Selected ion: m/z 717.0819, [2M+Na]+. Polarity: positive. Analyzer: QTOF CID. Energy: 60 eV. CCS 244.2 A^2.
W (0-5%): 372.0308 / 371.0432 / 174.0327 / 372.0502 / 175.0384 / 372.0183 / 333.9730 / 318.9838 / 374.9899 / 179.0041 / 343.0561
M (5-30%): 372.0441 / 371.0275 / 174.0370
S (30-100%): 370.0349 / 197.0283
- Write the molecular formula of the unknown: C17H14FNO2S2
- Connectivity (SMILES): Fc1ccccc1CS(=O)(=O)Cc1csc(-c2ccccc2)n1
- Which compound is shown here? 4-{[(2-fluorophenyl)methanesulfonyl]methyl}-2-phenyl-1,3-thiazole
